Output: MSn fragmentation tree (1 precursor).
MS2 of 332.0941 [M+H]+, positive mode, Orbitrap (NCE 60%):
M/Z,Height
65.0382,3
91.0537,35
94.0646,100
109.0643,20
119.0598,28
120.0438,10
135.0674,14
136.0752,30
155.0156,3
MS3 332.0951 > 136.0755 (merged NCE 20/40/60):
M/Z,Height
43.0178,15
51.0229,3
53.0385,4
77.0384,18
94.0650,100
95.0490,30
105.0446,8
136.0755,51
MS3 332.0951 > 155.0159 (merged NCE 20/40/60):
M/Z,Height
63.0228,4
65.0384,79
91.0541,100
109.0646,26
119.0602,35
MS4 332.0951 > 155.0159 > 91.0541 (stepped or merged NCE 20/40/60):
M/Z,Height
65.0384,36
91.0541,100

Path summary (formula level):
C17H18NO4S+ -(C9H8O3S)-> C8H10NO+
C17H18NO4S+ -(C10H11NO2)-> C7H7O2S+ -(O2S)-> C7H7+
{"formula": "C17H17NO4S", "smiles": "c1cc(C(=O)CS(=O)(=O)c2ccc(C)cc2)ccc1NC(C)=O"}
